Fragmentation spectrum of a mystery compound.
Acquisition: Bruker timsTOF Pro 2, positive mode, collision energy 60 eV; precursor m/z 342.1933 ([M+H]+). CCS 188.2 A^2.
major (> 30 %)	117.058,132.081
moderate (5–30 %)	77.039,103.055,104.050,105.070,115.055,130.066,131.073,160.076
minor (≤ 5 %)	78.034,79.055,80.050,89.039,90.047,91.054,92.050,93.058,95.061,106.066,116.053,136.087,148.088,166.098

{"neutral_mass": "341.1852", "precursor_ion": "C18H24N5O2+", "fragments": "132.081 C9H10N+; 131.073 C9H9N+; 117.058 C8H7N+", "formula": "C18H23N5O2", "rdbe": "10", "groups": "amide; pyridine", "smiles": "C1COC(c2nnc(C)[nH]2)C1CNC(=O)c1ccc(C2CC2)nc1C"}
